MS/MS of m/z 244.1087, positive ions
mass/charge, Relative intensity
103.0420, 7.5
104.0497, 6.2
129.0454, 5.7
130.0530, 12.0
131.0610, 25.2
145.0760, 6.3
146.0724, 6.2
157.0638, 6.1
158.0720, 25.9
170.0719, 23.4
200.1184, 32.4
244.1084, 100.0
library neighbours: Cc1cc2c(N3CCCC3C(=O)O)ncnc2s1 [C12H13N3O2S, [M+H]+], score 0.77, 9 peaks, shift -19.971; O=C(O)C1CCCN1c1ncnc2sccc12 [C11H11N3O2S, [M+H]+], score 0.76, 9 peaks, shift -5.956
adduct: [M+H]+
formula: C13H13N3O2
smiles: O=C(O)C1CCCN1c1ncnc2ccccc12
instrument: Bruker timsTOF Pro 2
collision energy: stepped 20/40/60 eV
ccs: 150.6
